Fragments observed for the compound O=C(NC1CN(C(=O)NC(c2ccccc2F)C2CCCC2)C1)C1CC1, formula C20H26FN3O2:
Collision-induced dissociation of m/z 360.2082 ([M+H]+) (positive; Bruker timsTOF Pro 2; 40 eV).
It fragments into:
• m/z 74.060 intensidad 20
• m/z 81.070 intensidad 7
• m/z 109.045 intensidad 100
• m/z 124.076 intensidad 13
• m/z 135.061 intensidad 18
• m/z 141.103 intensidad 93
• m/z 167.082 intensidad 36
• m/z 177.107 intensidad 7
CCS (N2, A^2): 191.3
